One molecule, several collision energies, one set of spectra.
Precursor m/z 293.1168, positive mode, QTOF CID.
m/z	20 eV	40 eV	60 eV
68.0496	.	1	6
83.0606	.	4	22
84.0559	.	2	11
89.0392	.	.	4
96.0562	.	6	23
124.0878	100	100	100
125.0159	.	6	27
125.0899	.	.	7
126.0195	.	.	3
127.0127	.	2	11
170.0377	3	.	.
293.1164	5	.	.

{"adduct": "[M+H]+", "fragments": "125.0159 C7H6Cl+, 124.0878 C6H10N3+, 84.0559 C3H6N3+", "formula": "C14H17ClN4O", "smiles": "C(C)(C)(NC(=O)Cc1ccc(Cl)cc1)c1n[nH]c(C)n1", "name": "2-(4-chlorophenyl)-N-[2-(5-methyl-1H-1,2,4-triazol-3-yl)propan-2-yl]acetamide"}
